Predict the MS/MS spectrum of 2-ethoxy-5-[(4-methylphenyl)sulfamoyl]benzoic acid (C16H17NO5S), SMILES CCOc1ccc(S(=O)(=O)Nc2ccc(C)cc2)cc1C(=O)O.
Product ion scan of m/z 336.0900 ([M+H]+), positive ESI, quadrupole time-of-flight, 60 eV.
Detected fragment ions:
Strong [>30%]:
106.0655 [C7H8N+], 107.0732 [C7H9N+], 120.0212 [C7H4O2+]
Medium [5-30%]:
77.0386 [C6H5+], 91.0554 [C7H7+], 92.0267 [C6H4O+], 130.0426 [C9H6O+], 152.0626
Weak [<5%]:
79.0560, 92.0302, 144.0597, 159.1045
Ion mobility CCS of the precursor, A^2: 183.5
